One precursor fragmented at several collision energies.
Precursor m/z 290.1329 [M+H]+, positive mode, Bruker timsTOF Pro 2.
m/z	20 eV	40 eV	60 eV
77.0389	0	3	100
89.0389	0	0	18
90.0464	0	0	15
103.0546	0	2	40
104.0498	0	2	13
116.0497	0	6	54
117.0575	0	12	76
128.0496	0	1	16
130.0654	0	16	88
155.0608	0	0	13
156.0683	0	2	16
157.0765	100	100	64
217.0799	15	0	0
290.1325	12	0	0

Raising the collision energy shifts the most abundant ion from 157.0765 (C10H9N2+) to 77.0389 (C6H5+).
Fragments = 217.0799 C12H13N2S+, 157.0765 C10H9N2+, 156.0683 C10H8N2+, 155.0608 C10H7N2+, 128.0496 C9H6N+, 77.0389 C6H5+
Formula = C15H19N3OS
Smiles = CC(SCc1ccn(-c2ccccc2)n1)C(=O)N(C)C
